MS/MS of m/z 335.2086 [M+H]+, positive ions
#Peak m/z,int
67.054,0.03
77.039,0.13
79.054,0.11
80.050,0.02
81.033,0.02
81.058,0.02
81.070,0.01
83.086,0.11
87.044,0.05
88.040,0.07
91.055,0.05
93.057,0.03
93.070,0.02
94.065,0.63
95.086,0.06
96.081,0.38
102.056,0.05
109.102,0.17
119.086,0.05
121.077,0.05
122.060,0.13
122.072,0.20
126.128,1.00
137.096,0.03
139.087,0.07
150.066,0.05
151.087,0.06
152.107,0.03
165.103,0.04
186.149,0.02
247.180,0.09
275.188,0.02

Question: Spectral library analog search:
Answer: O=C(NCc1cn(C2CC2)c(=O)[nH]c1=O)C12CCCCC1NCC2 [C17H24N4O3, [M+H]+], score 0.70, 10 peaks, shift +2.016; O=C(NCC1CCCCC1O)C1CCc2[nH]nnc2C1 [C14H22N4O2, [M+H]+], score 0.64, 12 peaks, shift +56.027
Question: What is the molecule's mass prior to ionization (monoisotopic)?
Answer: 334.2005
Question: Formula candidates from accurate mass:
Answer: C14H27FN4O4 (-0.9 ppm), C17H26N4O3 (+2.5 ppm), C11H27N8O2P (+5.6 ppm), C12H26F4N4O2 (+6.4 ppm), C12H24F2N8O (-8.3 ppm); 20 CHNOPSFCl formulas within 10 ppm
Question: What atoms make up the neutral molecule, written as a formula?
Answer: C17H26N4O3
Question: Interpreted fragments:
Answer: 126.128 C8H16N+, 122.072 C6H8N3+, 122.060 C7H8NO+, 109.102 C8H13+, 96.081 C6H10N+, 94.065 C6H8N+, 83.086 C6H11+, 79.054 C6H7+
Question: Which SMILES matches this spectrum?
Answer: COC(=O)C(CC1CCCCC1)NC(=O)C1CCc2[nH]nnc2C1
Question: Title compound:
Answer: methyl 3-cyclohexyl-2-[(4,5,6,7-tetrahydro-1H-1,2,3-benzotriazol-5-yl)formamido]propanoate
Question: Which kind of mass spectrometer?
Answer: Bruker timsTOF Pro 2
Question: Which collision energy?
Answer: 40 eV
Question: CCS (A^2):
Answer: 189.0
